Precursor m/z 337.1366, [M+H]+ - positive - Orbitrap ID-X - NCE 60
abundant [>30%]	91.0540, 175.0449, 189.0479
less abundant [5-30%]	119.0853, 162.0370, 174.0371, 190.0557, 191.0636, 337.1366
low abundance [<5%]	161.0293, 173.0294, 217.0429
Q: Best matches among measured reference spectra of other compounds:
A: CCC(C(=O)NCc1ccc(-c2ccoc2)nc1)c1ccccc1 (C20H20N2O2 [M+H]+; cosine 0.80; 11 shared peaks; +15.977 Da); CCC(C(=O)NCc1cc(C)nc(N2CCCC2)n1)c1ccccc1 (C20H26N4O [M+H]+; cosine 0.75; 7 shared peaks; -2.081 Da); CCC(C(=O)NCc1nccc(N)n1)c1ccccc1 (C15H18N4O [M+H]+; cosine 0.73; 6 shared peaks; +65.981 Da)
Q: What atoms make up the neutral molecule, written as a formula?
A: C20H20N2OS
Q: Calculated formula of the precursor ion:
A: C20H21N2OS+
Q: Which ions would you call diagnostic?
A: 91.0540 = benzyl/tropylium
Q: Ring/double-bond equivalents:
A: 12
Q: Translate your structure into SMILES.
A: CCC(C(=O)NCc1ccnc(-c2cccs2)c1)c1ccccc1
